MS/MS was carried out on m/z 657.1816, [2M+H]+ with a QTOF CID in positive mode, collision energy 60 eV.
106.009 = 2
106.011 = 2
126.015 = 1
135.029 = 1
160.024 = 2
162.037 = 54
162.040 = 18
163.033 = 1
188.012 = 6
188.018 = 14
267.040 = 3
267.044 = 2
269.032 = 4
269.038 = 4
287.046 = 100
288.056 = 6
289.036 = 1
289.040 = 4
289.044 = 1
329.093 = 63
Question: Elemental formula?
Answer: C15H15F3N2OS
Question: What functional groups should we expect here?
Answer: amide; benzene ring; thiazole; trifluoromethyl
Question: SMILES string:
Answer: CC(C)N(CC(F)(F)F)C(=O)c1ccc(-c2cscn2)cc1
Question: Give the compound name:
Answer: N-(propan-2-yl)-4-(1,3-thiazol-4-yl)-N-(2,2,2-trifluoroethyl)benzamide
